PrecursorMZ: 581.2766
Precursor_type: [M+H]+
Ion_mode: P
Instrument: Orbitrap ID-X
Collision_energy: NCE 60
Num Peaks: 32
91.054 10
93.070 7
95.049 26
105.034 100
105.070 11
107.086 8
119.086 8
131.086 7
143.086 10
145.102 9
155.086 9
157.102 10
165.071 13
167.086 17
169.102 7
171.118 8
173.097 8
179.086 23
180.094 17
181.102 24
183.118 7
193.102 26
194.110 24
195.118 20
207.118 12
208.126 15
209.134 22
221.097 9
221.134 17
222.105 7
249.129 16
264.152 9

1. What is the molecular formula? C33H40O9
2. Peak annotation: 105.070 C8H9+, 105.034 C7H5O+, 95.049 C6H7O+
3. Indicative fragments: 105.034 = benzoyl
4. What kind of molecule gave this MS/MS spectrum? Lipids and lipid-like molecules > Prenol lipids
5. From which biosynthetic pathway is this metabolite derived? Terpenoids / Diterpenoids
6. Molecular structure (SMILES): CC(=O)OCC1=CCC2C(C=C(C)C(=O)C3(OC(C)=O)CC(C)C(OC(=O)c4ccccc4)C3C1OC(C)=O)C2(C)C
7. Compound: Euphorbia factor L7b
8. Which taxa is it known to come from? Euphorbia lathyris
